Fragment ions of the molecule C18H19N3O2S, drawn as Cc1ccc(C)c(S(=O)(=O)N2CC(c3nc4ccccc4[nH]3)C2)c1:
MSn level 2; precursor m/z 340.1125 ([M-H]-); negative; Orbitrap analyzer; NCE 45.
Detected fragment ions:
30-100%: m/z 184.043 [C8H10NO2S-] 143.061 [C9H7N2-] 169.032 [C8H9O2S-]
5-30%: m/z 120.081 340.112 [C18H18N3O2S-] 131.061 [C8H7N2-] 63.962 [O2S-]
0-5%: m/z 79.981 [H2NO2S-]
